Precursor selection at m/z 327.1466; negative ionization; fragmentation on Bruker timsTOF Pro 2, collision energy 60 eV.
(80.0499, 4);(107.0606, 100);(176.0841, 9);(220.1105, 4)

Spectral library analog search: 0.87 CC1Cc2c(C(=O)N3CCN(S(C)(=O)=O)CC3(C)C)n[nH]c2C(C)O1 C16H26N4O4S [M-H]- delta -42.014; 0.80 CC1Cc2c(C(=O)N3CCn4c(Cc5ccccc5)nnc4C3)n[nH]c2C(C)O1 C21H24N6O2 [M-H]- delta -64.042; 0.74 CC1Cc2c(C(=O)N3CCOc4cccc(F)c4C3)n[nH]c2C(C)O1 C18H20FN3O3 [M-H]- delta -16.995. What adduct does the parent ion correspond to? [M-H]-. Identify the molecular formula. C17H20N4O3. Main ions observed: 220.1105 C11H14N3O2-, 176.0841 C9H10N3O-, 107.0606 C6H7N2-, 80.0499 C5H6N-. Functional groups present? amide; pyridine; pyrazole. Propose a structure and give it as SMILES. CC1Cc2c(C(=O)N3CCOc4cccnc4C3)n[nH]c2C(C)O1.
